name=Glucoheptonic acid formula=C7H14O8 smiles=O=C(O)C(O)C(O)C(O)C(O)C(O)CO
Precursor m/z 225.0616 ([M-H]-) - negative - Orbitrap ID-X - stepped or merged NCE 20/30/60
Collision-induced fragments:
over 30%	225.0606 [C7H13O8-], 75.0082 [C2H3O3-]
5 to 30%	129.0188 [C5H5O4-], 59.0133 [C2H3O2-], 207.0501 [C7H11O7-], 71.0133 [C3H3O2-], 89.0239 [C3H5O3-], 87.0082 [C3H3O3-], 85.0290 [C4H5O2-], 111.0083 [C5H3O3-], 57.0341 [C3H5O-], 99.0083 [C4H3O3-]
up to 5%	101.0239 [C4H5O3-], 72.9926 [C2HO3-], 189.0396 [C7H9O6-], 113.0239 [C5H5O3-]
